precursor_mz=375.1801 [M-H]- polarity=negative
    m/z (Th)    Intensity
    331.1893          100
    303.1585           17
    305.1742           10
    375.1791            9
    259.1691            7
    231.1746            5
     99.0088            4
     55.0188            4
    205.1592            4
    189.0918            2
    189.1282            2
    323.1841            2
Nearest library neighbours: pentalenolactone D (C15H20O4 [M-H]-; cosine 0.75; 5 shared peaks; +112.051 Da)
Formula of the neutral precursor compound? C21H28O6
Which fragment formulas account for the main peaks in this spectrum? 331.1893 C20H27O4-, 305.1742 C18H25O4-, 303.1585 C18H23O4-, 259.1691 C17H23O2-, 231.1746 C16H23O-
Classification: Organoheterocyclic compounds / Naphthopyrans
Please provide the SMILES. CC12CCC3C(C)(C)C(O)CCC3(C)C1Cc1c(oc(C(=O)O)cc1=O)O2
Instrument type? Orbitrap ID-X
Collision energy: merged NCE 20/30/60
